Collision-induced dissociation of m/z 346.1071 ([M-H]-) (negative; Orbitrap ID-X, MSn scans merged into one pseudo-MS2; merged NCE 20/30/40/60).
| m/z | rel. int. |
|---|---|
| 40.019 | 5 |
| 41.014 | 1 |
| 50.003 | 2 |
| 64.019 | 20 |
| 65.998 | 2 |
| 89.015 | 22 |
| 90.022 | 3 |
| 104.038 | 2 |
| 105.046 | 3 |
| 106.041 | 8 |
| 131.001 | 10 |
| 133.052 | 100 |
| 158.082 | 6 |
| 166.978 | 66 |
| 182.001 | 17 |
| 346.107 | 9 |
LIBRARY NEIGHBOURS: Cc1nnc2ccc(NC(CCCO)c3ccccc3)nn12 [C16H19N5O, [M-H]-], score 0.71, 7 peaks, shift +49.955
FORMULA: C16H18ClN5O2
PRECURSOR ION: C16H17ClN5O2-
SMILES: CCOc1c(Cl)cc(CNc2ccc3nc(C)nn3n2)cc1OC
